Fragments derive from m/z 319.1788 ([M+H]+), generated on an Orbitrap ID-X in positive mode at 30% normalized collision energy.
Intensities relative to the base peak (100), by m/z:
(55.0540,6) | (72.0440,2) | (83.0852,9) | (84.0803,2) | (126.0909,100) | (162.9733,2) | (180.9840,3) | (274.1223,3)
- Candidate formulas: C16H22F4N2 (-1.2 ppm), C15H27ClN2O3 (+1.6 ppm), C13H26N4O3S (-3.3 ppm), C11H20F2N8O (-4.1 ppm); 10 CHNOPSFCl formulas within 5 ppm
- Deduce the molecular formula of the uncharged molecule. C13H26N4O3S
- Assign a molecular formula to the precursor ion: C13H27N4O3S+
- Fragment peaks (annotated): 126.0909 C7H12NO+; 83.0852 C6H11+; 55.0540 C4H7+
- SMILES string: CC1CCN(C(=O)N2CCN(S(=O)(=O)N(C)C)CC2)CC1
- Proposed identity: N,N-dimethyl-4-(4-methylpiperidine-1-carbonyl)piperazine-1-sulfonamide
